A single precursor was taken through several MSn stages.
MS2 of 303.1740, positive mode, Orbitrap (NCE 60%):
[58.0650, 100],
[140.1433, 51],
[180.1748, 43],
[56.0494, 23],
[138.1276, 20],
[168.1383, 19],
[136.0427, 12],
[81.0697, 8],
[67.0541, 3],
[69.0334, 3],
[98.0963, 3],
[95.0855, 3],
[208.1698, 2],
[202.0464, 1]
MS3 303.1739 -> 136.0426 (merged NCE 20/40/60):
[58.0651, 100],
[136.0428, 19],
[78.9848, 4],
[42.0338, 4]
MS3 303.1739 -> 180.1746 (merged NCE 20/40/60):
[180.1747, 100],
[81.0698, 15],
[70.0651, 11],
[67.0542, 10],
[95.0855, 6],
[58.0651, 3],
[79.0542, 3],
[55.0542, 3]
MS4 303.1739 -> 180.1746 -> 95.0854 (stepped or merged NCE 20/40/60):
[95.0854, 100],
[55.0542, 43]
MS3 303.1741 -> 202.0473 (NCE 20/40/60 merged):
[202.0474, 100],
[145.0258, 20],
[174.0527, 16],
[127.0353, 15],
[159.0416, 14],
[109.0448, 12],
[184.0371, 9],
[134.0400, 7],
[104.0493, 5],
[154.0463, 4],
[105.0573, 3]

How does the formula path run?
C14H27N2O3S+ -(C10H17NO)-> C4H10NO2S+
C14H27N2O3S+ -(C2H5NO3S)-> C12H22N+ -(C5H11N)-> C7H11+
{"adduct": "[M+H]+", "formula": "C14H26N2O3S", "smiles": "CC(C)(NS(C)(=O)=O)C(=O)N1CCC2(CCCC2)CC1"}
